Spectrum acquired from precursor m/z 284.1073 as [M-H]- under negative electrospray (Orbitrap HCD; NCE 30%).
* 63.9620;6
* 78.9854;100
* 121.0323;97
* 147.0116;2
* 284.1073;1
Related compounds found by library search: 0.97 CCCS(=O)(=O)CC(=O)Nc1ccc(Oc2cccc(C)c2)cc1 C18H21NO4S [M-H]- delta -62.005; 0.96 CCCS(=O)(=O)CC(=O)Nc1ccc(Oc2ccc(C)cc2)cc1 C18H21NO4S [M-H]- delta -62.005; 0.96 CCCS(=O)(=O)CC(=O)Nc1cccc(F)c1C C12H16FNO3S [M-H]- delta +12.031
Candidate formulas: C10H21F2N3S2 (+0.3 ppm), C12H19N3O3S (-0.5 ppm), C15H15F4N (+1.8 ppm), C9H20FN3O4S (-4.5 ppm), C14H20ClNO3 (+4.9 ppm); 14 CHNOPSFCl formulas within 5 ppm
Elemental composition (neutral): C12H19N3O3S
Top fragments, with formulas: 121.0323 C4H9O2S-, 78.9854 CH3O2S-, 63.9620 O2S-
List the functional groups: amide; sulfone; pyrazole
Translate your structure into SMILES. CC(C)S(=O)(=O)CC(=O)Nc1c2c(nn1C)CCC2
